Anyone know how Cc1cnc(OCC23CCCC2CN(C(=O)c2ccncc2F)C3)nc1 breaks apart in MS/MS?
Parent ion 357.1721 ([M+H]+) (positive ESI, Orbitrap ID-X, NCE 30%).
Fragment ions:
m/z|I(rel) (%)|assignment
247.1242|76|C14H16FN2O+
124.0190|15|C6H3FNO+
111.0549|100|C5H7N2O+
107.0851|7|C8H11+
